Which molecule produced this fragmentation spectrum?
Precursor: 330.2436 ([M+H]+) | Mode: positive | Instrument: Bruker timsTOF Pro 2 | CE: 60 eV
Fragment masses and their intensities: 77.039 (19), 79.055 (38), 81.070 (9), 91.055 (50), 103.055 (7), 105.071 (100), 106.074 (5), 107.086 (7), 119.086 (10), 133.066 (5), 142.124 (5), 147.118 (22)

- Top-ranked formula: C21H31NO2
- Enter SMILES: CC(C)Cc1ccc(CCC(=O)N2C3CCC2CC(CO)C3)cc1
